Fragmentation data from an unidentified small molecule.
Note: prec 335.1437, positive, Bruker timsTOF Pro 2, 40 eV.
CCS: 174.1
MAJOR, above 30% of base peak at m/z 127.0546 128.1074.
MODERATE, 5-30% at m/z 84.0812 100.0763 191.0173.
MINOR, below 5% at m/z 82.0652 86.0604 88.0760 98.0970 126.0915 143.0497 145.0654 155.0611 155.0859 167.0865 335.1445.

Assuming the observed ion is [M+H]+, M is 335.1437 - 1.0073 = 334.1364 Da.
formula_candidates=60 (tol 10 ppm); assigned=C17H22N2O3S; error=+3.9 ppm; rdbe=8
Explained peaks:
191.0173 C10H7O2S+, loss of C7H16N2O
128.1074 C7H14NO+, loss of C10H9NO2S
127.0546 C10H7+, loss of C7H16N2O3S
100.0763 C5H10NO+, loss of C12H13NO2S; methylene-morpholinium
86.0604 C4H8NO+, loss of C13H15NO2S
84.0812 C5H10N+, loss of C12H13NO3S
Fragments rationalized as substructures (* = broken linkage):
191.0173 *S(=O)(=O)c1cccc2ccccc12
128.1074 *C(C)CN1CCOCC1
127.0546 *c1cccc2ccccc12
100.0763 *CN1CCOCC1
The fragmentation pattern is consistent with CC(CN1CCOCC1)NS(=O)(=O)c1cccc2ccccc12, formula C17H22N2O3S.
